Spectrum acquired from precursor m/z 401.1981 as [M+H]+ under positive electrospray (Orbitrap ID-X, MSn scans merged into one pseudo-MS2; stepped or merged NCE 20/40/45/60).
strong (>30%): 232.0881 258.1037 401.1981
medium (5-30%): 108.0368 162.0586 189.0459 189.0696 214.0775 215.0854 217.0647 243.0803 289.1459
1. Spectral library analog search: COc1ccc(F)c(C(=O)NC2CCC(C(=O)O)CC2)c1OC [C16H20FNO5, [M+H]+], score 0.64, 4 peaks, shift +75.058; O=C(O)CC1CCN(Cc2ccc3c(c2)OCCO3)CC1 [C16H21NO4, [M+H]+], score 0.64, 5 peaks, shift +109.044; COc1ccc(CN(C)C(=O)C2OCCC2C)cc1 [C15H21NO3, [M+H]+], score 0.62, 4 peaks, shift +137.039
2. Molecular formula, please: C21H25FN4O3
3. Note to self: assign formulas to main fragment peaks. 258.1037 C14H13FN3O+; 232.0881 C12H11FN3O+; 214.0775 C12H9FN3+
4. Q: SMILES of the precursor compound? COc1ccc(-c2ncnc(N3CC(N(C)C(=O)C4CCCCO4)C3)c2F)cc1
